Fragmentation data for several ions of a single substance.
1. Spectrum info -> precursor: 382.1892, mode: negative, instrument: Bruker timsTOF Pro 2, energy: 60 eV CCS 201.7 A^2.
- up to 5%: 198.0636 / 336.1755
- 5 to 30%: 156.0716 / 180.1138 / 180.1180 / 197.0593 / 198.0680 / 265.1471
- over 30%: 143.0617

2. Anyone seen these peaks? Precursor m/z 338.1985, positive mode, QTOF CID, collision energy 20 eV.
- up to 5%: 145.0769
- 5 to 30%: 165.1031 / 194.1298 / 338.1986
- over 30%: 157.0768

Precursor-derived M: 337.1910 from 382.1892 as [M+HCOO]-, 337.1912 from 338.1985 as [M+H]+.
Neutral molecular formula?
C19H23N5O
Peak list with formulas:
from the [M+HCOO]- precursor, 198.0680 C11H8N3O-; 156.0716 C10H8N2-; 143.0617 C9H7N2-
Which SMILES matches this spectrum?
CCn1cc(C(=O)NCc2ccc(-c3ccn[nH]3)cc2)c(C(C)C)n1
